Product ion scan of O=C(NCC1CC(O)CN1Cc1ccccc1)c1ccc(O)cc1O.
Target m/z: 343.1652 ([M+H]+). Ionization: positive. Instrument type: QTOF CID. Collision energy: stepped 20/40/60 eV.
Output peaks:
strong (>30%): 91.054 137.024 190.123 343.166
medium (5-30%): 207.150
weak (<5%): 65.038 81.033 82.065 100.076 143.082 172.112
